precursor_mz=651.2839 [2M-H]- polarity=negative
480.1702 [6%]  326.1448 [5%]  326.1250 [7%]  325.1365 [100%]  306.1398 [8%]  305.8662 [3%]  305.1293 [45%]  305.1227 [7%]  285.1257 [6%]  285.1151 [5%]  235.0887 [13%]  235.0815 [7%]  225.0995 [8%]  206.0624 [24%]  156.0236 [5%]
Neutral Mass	326.1442
Formula	C16H20F2N2O3
Precursor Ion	C32H39F4N4O6-
Fragments	325.1365 C16H19F2N2O3-; 235.0887 C12H12FN2O2-; 206.0624 C11H9FNO2-
Smiles	CC(C)CNC(=O)c1cc(F)c(NC(=O)C2CCCO2)c(F)c1
Instrument	Bruker timsTOF Pro 2
Collision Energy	stepped 20/40/60 eV
